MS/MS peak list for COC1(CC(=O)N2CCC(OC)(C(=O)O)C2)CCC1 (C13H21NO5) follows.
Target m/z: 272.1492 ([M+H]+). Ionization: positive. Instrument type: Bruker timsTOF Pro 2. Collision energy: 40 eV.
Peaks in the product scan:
mz: 68.0495,72.0444,98.0602,100.0392,100.0757,126.0556,144.0657,146.0813
int: 17,14,15,39,100,14,38,18
assignment: C4H6N+,C3H6NO+,C5H8NO+,C4H6NO2+,C5H10NO+,C6H8NO2+,C6H10NO3+,C6H12NO3+
CCS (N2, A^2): 160.0
